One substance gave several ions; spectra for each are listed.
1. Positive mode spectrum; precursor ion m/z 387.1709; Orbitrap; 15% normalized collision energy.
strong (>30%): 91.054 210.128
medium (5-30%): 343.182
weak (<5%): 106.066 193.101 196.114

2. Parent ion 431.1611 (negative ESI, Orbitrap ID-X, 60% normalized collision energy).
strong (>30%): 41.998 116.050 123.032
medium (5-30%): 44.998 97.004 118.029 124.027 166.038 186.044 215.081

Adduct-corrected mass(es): 386.1636 from 387.1709 as [M+H]+; 386.1629 from 431.1611 as [M+HCOO]-.
What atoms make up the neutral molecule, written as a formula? C21H23FN2O4. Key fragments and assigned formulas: from the [M+HCOO]- precursor, 215.081 C12H11N2O2-, 166.038 C7H6N2O3-, 123.032 C6H5NO2-, 116.050 C8H6N-, 41.998 CNO-. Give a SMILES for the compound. CC(NC(=O)C(Cc1ccccc1)NC(=O)OCc1ccccc1)C(=O)CF.
